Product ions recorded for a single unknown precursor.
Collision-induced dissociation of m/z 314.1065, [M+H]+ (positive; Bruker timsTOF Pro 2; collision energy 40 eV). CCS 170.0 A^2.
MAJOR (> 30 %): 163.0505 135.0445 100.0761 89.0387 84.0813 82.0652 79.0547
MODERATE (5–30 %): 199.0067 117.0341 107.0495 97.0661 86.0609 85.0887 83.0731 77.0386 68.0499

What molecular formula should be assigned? C14H19NO5S. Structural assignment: COC1CCN(S(=O)(=O)c2ccc(CC(=O)O)cc2)CC1.
